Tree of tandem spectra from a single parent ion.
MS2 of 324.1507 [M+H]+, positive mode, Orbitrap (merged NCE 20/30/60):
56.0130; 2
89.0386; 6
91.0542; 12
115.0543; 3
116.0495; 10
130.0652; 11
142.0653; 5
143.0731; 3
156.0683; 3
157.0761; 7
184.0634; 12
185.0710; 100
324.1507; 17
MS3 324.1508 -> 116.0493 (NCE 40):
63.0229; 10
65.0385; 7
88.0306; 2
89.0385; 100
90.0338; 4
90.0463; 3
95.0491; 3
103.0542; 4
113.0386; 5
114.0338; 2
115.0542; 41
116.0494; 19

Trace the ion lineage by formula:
C19H19FN3O+ -(C11H13FN2O)-> C8H6N+
- Write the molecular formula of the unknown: C19H18FN3O
- What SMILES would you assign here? Fc1ccccc1CCNCc1cccc(Oc2ncccn2)c1
